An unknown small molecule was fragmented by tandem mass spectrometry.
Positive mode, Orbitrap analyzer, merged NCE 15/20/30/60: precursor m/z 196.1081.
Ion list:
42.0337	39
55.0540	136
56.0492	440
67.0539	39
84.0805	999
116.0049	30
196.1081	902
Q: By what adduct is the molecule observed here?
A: [M+H]+
Q: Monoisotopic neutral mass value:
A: 195.1008
Q: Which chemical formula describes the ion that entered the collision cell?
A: C9H14N3O2+
Q: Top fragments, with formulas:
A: 84.0805 C5H10N+, 67.0539 C5H7+, 56.0492 C3H6N+, 55.0540 C4H7+, 42.0337 C2H4N+
Q: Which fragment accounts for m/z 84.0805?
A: C5H10N+
Q: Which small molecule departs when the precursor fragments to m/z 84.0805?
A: C4H4N2O2
Q: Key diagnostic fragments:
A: 84.0805 = tetrahydropyridinium (piperidine type)
Q: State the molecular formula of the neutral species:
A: C9H13N3O2
Q: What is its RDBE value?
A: 5
Q: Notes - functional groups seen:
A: carboxylic acid, secondary amine, piperidine, pyrazole
Q: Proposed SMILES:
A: O=C(O)c1ccn(C2CCCNC2)n1
